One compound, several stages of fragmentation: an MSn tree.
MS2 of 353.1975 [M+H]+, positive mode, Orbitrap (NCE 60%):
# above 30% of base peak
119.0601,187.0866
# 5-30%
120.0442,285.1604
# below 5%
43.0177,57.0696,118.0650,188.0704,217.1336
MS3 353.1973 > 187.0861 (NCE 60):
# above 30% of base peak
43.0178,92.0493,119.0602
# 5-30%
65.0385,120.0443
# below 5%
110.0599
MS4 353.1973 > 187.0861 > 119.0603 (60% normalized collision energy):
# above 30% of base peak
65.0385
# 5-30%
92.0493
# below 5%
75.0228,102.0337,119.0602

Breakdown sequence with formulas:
C20H25N4O2+ -(C9H14N2O)-> C11H11N2O+
FORMULA	C20H24N4O2
SMILES	Cc1oc(-c2ccc(NC(=O)CC(C)(C)C)cc2)nc1Cn1cccn1
NAME	3,3-DIMETHYL-N-(4-{5-METHYL-4-[(1H-PYRAZOL-1-YL)METHYL]-1,3-OXAZOL-2-YL}PHENYL)BUTANAMIDE
